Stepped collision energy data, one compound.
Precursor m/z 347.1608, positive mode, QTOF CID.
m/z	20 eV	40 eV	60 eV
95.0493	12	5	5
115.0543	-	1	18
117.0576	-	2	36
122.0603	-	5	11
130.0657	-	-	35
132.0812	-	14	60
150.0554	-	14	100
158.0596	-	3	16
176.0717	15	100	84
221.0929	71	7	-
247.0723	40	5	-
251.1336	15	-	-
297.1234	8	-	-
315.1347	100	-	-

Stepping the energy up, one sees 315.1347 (C17H19N2O4+) lose its lead to 150.0554 (C8H8NO2+).
Adduct	[M+H]+
Fragments	315.1347 C17H19N2O4+, 247.0723 C12H11N2O4+, 221.0929 C11H13N2O3+, 176.0717 C10H10NO2+, 158.0596 C10H8NO+, 150.0554 C8H8NO2+, 132.0812 C9H10N+, 130.0657 C9H8N+
Formula	C18H22N2O5
Smiles	COC1(CC(=O)NC2CCc3cc(C(=O)O)ccc3NC2=O)CCC1
